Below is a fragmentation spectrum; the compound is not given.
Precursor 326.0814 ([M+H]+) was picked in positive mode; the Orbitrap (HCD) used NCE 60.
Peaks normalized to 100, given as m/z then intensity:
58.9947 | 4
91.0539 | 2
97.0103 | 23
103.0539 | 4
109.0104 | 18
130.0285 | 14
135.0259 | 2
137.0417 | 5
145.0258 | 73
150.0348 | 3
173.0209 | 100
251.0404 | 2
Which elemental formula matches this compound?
C16H14F3NOS
Enter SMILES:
O=C(NCC1(c2cccs2)CC1)c1ccccc1C(F)(F)F
